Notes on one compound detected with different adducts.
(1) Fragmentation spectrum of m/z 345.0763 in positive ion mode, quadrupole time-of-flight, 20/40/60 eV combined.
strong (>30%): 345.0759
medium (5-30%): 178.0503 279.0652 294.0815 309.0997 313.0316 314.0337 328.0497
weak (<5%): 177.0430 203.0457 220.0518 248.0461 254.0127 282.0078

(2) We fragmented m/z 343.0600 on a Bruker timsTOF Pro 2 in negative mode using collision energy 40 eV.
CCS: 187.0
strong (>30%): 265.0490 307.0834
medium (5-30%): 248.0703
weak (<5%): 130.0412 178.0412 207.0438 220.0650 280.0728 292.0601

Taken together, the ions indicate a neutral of 344.0690 from 345.0763 as [M+H]+, 344.0673 from 343.0600 as [M-H]-.
1. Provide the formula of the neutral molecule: C16H13ClN4O3
2. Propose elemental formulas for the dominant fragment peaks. from the [M+H]+ precursor, 328.0497 C16H11ClN3O3+, 314.0337 C15H9ClN3O3+, 309.0997 C16H13N4O3+, 282.0078 C14H5ClN3O2+, 254.0127 C13H5ClN3O+
3. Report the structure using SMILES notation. COC(=O)c1ccc2c(=O)[nH]c(C(Cl)=Cc3cnn(C)c3)nc2c1
